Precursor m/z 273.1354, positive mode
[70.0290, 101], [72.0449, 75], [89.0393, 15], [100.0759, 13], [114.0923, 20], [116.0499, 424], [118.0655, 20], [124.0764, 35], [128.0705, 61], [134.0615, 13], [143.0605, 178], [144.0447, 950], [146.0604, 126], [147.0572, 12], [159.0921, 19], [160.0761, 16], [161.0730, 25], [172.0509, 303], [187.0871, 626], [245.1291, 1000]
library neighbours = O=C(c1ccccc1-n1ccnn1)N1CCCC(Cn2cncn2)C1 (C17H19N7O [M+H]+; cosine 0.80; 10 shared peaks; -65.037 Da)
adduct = [M+H]+
candidate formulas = C14H16N4O2 (+2.9 ppm), C13H21ClN2O2 (-3.8 ppm), C9H17ClN8 (+6.1 ppm), C6H21ClN8S (-6.3 ppm); 19 CHNOPSFCl formulas within 10 ppm
formula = C14H16N4O2
groups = amide; benzene ring; morpholine
smiles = CC1COCCN1C(=O)c1ccccc1-n1ccnn1
name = (3R)-3-methyl-4-[2-(1H-1,2,3-triazol-1-yl)benzoyl]morpholine
instrument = Bruker timsTOF Pro 2
collision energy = 20 eV
ccs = 229.3
